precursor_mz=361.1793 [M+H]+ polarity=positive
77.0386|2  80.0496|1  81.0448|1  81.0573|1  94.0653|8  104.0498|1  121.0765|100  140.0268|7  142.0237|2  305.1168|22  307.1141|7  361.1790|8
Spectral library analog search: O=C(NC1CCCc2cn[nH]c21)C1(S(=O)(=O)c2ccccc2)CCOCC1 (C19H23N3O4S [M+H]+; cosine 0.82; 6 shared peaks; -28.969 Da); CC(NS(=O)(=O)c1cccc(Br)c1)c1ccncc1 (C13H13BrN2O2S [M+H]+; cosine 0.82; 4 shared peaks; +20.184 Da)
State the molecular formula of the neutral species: C19H25ClN4O
Formula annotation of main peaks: 305.1168 C15H18ClN4O+, 121.0765 C7H9N2+, 94.0653 C6H8N+
Deduced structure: CC(C)(C)n1ncc2c1CCCC2NC(=O)CNc1ccccc1Cl
MS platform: Bruker timsTOF Pro 2
Which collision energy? 20/40/60 eV combined
CCS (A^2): 185.9
